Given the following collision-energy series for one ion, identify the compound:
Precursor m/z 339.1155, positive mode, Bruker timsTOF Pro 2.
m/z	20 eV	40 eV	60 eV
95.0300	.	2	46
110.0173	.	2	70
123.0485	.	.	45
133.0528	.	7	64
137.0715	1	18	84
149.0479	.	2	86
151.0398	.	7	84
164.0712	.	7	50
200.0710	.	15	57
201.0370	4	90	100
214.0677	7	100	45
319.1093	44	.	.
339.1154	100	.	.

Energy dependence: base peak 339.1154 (C16H17F2N2O4+) at low CE -> 201.0370 (C9H7F2O3+) at high CE.
{"adduct": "[M+H]+", "fragments": "319.1093 C16H16FN2O4+, 214.0677 C10H10F2NO2+, 201.0370 C9H7F2O3+, 164.0712 C9H10NO2+, 137.0715 C7H9N2O+", "formula": "C16H16F2N2O4", "smiles": "COc1ccc(N(C)C(=O)c2ccc(OC)c(OC(F)F)c2)cn1", "name": "3-(difluoromethoxy)-4-methoxy-N-(6-methoxypyridin-3-yl)-N-methylbenzamide"}
